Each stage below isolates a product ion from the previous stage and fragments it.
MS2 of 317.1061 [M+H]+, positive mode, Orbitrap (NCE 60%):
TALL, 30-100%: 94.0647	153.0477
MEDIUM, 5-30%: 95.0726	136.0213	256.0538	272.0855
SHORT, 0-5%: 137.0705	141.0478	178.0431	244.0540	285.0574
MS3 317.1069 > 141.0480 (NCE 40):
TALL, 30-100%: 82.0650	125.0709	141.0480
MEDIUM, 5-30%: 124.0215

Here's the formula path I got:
C15H17N4O2S+ -(C9H8N2O2)-> C6H9N2S+
- Proposed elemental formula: C15H16N4O2S
- Structural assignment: Cc1cc(C)nc(SCC(=O)Nc2oc(C)c(C)c2C#N)n1
- Exam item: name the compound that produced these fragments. N-(3-cyano-4,5-dimethyl-2-furyl)-2-[(4,6-dimethyl-2-pyrimidinyl)sulfanyl]acetamide
